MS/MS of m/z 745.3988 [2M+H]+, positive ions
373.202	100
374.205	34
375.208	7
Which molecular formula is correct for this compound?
C23H24N4O
Write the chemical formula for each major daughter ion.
373.202 C23H25N4O+
Which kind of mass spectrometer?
Bruker timsTOF Pro 2
Energy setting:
40 eV
CCS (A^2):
274.3
